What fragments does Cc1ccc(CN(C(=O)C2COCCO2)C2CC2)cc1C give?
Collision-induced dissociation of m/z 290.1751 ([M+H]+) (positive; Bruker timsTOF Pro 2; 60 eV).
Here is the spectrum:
119.086/100 "C9H11+"
117.070/22 "C9H9+"
115.055/11 "C9H7+"
104.062/25 "C8H8+"
103.055/21 "C8H7+"
93.070/8 "C7H9+"
91.055/99 "C7H7+"
79.054/9
77.039/25 "C6H5+"
65.039/3 "C5H5+"
